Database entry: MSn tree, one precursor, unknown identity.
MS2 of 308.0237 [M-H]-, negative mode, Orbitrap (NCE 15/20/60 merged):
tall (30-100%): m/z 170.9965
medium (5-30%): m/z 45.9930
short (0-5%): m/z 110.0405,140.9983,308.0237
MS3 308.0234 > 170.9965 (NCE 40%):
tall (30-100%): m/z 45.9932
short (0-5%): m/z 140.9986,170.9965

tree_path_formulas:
C13H8ClFN3O3- -(C7H4FNO)-> C6H4ClN2O2-
Best-fit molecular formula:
C13H9ClFN3O3
Deduced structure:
O=C(Nc1ccc(F)cc1)Nc1ccc(Cl)c([N+](=O)[O-])c1
Substance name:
DTHIB
